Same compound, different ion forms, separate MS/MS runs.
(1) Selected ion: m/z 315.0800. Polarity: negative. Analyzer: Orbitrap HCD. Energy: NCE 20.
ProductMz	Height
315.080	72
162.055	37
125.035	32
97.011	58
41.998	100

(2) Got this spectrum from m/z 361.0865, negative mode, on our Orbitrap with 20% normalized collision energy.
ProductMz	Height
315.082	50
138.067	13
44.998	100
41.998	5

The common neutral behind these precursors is 316.0873 from 315.0800 as [M-H]-; 316.0883 from 361.0865 as [M+HCOO]-.
{"formula": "C16H16N2O3S", "fragments": "from the [M+HCOO]- precursor, 315.082 C16H15N2O3S-, 41.998 CNO-", "smiles": "Cc1csc(C(=O)NCc2ccc(-c3c(C)noc3C)o2)c1"}
